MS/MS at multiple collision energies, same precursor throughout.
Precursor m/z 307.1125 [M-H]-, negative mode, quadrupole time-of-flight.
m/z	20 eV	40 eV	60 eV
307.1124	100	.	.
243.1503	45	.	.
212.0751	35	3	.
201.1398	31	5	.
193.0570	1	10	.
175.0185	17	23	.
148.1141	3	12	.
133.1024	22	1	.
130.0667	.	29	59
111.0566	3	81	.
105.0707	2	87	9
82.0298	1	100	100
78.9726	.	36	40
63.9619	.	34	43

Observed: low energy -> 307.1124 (C15H19N2O3S-) base peak; high energy -> 82.0298 (C4H4NO-) base peak.
Question: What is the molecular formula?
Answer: C15H20N2O3S
Question: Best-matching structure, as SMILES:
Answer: Cc1cc(CS(=O)(=O)NC(C)c2c(C)cccc2C)no1
Question: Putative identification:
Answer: N-[1-(2,6-dimethylphenyl)ethyl]-1-(5-methyl-1,2-oxazol-3-yl)methanesulfonamide
